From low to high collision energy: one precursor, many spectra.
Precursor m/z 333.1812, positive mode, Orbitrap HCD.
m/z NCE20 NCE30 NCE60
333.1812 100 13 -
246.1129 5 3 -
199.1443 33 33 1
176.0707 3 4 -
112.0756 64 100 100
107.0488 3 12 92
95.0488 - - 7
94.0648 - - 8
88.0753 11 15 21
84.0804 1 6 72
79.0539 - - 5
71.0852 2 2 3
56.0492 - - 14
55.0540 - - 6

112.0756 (C6H10NO+) becomes the base peak at high energy, while 333.1812 (C18H25N2O4+) holds that role at low energy.
Question: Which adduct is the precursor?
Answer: [M+H]+
Question: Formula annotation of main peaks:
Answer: 199.1443 C10H19N2O2+; 112.0756 C6H10NO+; 107.0488 C7H7O+; 88.0753 C4H10NO+; 84.0804 C5H10N+; 56.0492 C3H6N+
Question: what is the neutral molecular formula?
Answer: C18H24N2O4
Question: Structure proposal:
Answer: O=C(Cc1cccc(O)c1)N1CCC(C(=O)N2CCOCC2)CC1
